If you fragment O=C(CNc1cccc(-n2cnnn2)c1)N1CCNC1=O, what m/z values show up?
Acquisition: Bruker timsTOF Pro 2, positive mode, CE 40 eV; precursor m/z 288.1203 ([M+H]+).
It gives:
DOMINANT, 30-100%: [118.054 [C7H6N2+] 146.072 [C8H8N3+]]
INTERMEDIATE, 5-30%: [87.056 [C3H7N2O+] 127.053 133.065 147.068 [C7H7N4+]]
MINOR, 0-5%: [90.033 [C6H4N+] 92.049 [C6H6N+] 104.049 [C7H6N+] 105.058 [C7H7N+] 117.045 [C7H5N2+] 119.052 [C8H7O+] 127.048 133.060 134.072]
